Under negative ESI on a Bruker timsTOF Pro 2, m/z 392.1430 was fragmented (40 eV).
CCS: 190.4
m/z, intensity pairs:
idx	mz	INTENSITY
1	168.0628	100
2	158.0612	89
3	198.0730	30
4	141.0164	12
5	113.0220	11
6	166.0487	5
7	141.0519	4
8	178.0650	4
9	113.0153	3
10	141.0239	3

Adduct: [M+HCOO]-. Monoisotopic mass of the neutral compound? 347.1445. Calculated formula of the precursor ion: C19H20F2N3O4-. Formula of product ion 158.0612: C10H8NO-. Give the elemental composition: C18H19F2N3O2. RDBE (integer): 10. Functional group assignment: urea, benzene ring, pyridine, morpholine, aryl fluoride. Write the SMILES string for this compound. CC(NC(=O)N1CCOC(c2ccc(F)c(F)c2)C1)c1cccnc1.
